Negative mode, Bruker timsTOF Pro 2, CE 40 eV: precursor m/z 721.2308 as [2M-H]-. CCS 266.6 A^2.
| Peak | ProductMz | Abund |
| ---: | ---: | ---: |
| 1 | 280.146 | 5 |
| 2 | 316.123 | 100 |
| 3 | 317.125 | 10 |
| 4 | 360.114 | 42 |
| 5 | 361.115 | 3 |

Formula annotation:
C18H20ClN3O3
What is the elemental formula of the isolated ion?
C36H39Cl2N6O6-
What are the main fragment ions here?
316.123 C17H19ClN3O-, 280.146 C17H18N3O-
What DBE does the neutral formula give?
10
Which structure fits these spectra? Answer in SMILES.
Cn1cc(C(=O)Nc2ccc(Cl)c(C(=O)O)c2)c(C2CCCCC2)n1
